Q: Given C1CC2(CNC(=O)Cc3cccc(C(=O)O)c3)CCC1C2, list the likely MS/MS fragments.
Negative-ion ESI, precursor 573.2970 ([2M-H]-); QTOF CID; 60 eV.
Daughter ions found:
| mass | RelativeIntensity | Annotation |
| :-: | :-: | :-: |
| 91.0554 | 26 | C7H7- |
| 135.0454 | 20 | C8H7O2- |
| 242.1551 | 95 | C16H20NO- |
| 286.1447 | 100 | C17H20NO3- |
Collision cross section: 237.8
